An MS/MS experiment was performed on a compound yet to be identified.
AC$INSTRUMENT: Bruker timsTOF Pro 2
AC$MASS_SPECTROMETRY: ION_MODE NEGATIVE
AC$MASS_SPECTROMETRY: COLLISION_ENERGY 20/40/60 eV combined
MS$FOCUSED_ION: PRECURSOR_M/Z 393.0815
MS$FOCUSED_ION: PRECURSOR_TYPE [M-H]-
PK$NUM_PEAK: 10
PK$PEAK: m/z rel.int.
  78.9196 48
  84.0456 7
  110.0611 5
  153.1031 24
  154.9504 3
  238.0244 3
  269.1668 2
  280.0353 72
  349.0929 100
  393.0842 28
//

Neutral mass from [M-H]-: 393.0815 + 1.0073 = 394.0888 Da.
Allowing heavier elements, C18H23BrN2O3 fits at -1.1 ppm (RDBE 8).
Fragments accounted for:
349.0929 C17H22BrN2O-, loss of carbon dioxide (CO2)
280.0353 C13H15BrNO-, loss of C5H7NO2
238.0244 C11H13BrN-, loss of C7H9NO3
153.1031 C8H13N2O-, loss of C10H9BrO2
110.0611 C6H8NO-, loss of C12H14BrNO2
84.0456 C4H6NO-, loss of C14H16BrNO2
78.9196 Br-, loss of C18H22N2O3; bromide
Bond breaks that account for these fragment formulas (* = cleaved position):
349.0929 *C1(C(=O)N2CCN(C(CC)c3ccc(Br)cc3)CC2)CC1
Structure: C1CC1(C(=O)O)C(=O)N1CCN(C(CC)c2ccc(Br)cc2)CC1 (C18H23BrN2O3).
